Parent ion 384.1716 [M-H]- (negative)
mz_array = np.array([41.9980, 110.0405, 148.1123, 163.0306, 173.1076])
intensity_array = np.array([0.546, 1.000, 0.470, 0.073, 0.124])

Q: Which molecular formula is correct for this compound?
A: C21H24FN3O3
Q: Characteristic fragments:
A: 41.9980 = cyanate
Q: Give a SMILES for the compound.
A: CC(C)(C)c1ccc(NC(=O)NCC2CN(c3ccc(F)cc3)C(=O)O2)cc1
Q: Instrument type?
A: Orbitrap ID-X
Q: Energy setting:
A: NCE 60%
